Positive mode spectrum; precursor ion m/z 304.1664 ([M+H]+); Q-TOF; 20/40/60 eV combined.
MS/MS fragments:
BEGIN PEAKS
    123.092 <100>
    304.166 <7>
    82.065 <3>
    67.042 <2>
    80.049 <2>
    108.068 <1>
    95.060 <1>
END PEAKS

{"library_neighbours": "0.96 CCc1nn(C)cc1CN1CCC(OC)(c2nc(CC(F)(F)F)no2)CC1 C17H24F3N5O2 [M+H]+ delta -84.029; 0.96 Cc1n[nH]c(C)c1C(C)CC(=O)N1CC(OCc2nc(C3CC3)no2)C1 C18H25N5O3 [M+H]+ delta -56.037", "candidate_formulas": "C16H21N3O3 (+2.7 ppm), C15H26ClNO3 (-3.3 ppm), C12H25F3NO2P (+5.4 ppm), C16H21F4N (-6.2 ppm), C11H19F2N7O (-9.2 ppm); 20 CHNOPSFCl formulas within 10 ppm", "formula": "C16H21N3O3", "fragments": "123.092 C7H11N2+; 82.065 C5H8N+", "smiles": "C1CCCc2c(C(=O)OCCc3c(C)n[nH]c3C)noc2C1"}
